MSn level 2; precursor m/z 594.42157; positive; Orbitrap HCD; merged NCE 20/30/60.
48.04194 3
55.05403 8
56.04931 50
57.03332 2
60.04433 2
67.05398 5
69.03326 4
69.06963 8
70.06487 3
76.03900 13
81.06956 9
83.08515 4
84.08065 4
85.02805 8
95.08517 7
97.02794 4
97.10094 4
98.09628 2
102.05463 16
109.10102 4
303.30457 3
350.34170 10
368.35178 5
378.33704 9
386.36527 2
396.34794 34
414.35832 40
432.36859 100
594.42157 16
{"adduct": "[M+H]+", "candidate_formulas": "C30H59NO10 (+0.7 ppm), C32H65ClNO2PS (-3.2 ppm), C26H56ClF4N7O (-4.7 ppm); 52 CHNOPSFCl formulas within 5 ppm", "formula": "C30H59NO10", "class": "Fatty acyl glycosides", "smiles": "CC(O)C(CCCCCCCCCCCCCCCCC(O)C(C)NCC(=O)O)OC1OC(CO)C(O)C(O)C1O"}
